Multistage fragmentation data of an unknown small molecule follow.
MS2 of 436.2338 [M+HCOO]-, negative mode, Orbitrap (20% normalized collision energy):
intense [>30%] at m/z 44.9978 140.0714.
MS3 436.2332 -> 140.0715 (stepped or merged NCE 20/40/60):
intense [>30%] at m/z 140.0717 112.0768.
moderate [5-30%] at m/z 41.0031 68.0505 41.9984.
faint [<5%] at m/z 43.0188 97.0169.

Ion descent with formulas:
C23H34NO7- -(C16H24O5)-> C7H10NO2-
1. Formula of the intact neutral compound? C22H33NO5
2. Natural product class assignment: Terpenoids > Sesquiterpenoids > Drimane sesquiterpenoids
3. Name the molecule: Purpuride
4. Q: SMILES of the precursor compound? CC(=O)NC(C(=O)OC1CCC(C)(C)C2CCC3=C(COC3=O)C12C)C(C)C
